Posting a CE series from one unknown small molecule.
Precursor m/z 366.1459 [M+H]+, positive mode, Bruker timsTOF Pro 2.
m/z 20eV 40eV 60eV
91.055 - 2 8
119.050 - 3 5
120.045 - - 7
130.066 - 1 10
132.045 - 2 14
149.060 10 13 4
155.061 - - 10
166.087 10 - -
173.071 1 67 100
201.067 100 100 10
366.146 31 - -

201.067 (C11H9N2O2+) dominates at low energy and 173.071 (C10H9N2O+) at high energy.
fragments	201.067 C11H9N2O2+; 173.071 C10H9N2O+; 166.087 C9H12NO2+; 149.060 C9H9O2+; 132.045 C8H6NO+; 130.066 C9H8N+
formula	C20H19N3O4
smiles	O=C(CCc1nc2ccccc2c(=O)[nH]1)NCCc1ccc2c(c1)OCO2
name	N-[2-(1,3-dioxaindan-5-yl)ethyl]-3-(4-oxo-3,4-dihydroquinazolin-2-yl)propanamide
